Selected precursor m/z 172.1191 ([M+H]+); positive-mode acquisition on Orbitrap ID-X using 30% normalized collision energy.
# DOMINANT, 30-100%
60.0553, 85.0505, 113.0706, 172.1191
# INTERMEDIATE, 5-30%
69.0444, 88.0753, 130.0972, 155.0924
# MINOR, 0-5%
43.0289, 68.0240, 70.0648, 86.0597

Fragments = 155.0924 C6H11N4O+, 113.0706 C5H9N2O+, 88.0753 C4H10NO+, 85.0505 C2H5N4+, 69.0444 C3H5N2+, 60.0553 CH6N3+, 43.0289 CH3N2+
Neutral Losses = H3N (ammonia) to 155.0924, C4H9NO (morpholine) to 85.0505
Formula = C6H13N5O
Rdbe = 3
Class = Organic nitrogen compounds > Organonitrogen compounds > Guanidines
Groups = guanidine, morpholine
Smiles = N=C(N=C(N)N)N1CCOCC1
